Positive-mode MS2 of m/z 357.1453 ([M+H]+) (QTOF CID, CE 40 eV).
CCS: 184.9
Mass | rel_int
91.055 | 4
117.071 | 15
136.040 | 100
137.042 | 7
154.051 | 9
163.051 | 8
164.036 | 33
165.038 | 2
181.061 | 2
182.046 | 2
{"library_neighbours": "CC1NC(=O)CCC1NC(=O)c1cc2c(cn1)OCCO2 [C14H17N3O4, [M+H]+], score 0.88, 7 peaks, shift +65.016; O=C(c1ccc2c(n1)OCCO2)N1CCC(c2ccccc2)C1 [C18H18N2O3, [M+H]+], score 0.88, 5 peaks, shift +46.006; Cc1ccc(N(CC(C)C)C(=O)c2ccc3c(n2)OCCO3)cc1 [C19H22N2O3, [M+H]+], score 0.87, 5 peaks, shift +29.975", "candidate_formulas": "C19H20N2O5 (+2.3 ppm), C14H29ClN2O2S2 (+6.0 ppm), C16H30ClFOS2 (-8.5 ppm), C14H24Cl2F2N4 (+9.6 ppm); 79 CHNOPSFCl formulas within 10 ppm", "formula": "C19H20N2O5", "precursor_ion": "C19H21N2O5+", "fragments": "164.036 C8H6NO3+; 136.040 C7H6NO2+; 117.071 C9H9+", "diagnostic_ions": "91.055 = benzyl/tropylium", "smiles": "O=C(O)CCC(Cc1ccccc1)NC(=O)c1cc2c(cn1)OCCO2", "name": "4-({2H,3H-[1,4]dioxino[2,3-c]pyridin-7-yl}formamido)-5-phenylpentanoic acid"}
